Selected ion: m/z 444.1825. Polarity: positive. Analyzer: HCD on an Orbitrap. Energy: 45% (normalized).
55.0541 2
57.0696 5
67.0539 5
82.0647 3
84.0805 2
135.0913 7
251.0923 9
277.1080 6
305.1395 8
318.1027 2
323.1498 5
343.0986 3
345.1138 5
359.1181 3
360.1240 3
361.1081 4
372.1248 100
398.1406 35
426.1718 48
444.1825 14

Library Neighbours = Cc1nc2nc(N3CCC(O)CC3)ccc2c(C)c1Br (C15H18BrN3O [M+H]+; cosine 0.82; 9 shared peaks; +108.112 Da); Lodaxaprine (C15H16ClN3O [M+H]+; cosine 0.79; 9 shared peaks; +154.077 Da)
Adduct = [M+H]+
Formula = C25H22FN5O2
Rdbe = 17
Smiles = O=C1Cc2cc(-c3c(-c4ccc(F)cc4)nn4c(N5CCC(O)CC5)nccc34)ccc2N1
